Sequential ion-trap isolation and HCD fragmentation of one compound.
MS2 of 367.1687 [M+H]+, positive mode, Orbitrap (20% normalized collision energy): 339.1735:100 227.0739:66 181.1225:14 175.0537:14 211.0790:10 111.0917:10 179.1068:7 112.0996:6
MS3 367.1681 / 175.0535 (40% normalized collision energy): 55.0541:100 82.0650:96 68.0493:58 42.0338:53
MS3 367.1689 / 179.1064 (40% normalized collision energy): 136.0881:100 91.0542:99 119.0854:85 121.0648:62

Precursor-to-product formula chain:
C18H27N2O4S+, minus C12H16O2 gives C6H11N2O2S+
Q: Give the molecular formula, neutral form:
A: C18H26N2O4S
Q: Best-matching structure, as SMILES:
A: COc1cc(C)c(S(=O)(=O)N2CCN(C3CC3)C(=O)C2)cc1C(C)C
